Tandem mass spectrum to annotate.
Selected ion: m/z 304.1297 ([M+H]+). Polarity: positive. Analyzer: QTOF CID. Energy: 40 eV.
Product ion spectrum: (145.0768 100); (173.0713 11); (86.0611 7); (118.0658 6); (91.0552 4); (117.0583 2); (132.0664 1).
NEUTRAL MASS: 303.1219
PRECURSOR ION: C15H18N3O4+
FRAGMENTS: 173.0713 C10H9N2O+, 145.0768 C9H9N2+, 86.0611 C4H8NO+
FORMULA: C15H17N3O4
RDBE: 9
GROUPS: carboxylic acid; amide; benzene ring; morpholine; pyrazole
SMILES: Cn1nc(CC(=O)N2CCOCC2C(=O)O)c2ccccc21
NAME: 4-[2-(1-methyl-1H-indazol-3-yl)acetyl]morpholine-3-carboxylic acid
